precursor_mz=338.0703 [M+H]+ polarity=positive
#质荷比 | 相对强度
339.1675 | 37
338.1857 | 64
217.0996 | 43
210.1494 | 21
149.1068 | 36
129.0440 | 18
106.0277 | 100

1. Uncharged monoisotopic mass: 337.0620
2. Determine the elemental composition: C15H15NO6S
3. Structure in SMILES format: CS(=O)(=O)C1(C(=O)Nc2ccc3oc(C(=O)O)cc3c2)CCC1
4. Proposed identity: 5-(1-methanesulfonylcyclobutaneamido)-1-benzofuran-2-carboxylic acid
5. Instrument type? Bruker timsTOF Pro 2
6. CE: 20/40/60 eV combined
7. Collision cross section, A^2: 189.0
